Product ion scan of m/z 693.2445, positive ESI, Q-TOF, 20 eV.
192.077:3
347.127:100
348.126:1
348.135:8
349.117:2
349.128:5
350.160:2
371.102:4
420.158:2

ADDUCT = [2M+H]+
FORMULA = C17H19ClN4O2
FRAGMENTS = 347.127 C17H20ClN4O2+
NAME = 4-({[1-(4-chlorophenyl)ethyl]carbamoyl}amino)-N,N-dimethylpyridine-2-carboxamide
SMILES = N(C(=O)Nc1ccnc(C(=O)N(C)C)c1)C(C)c1ccc(Cl)cc1
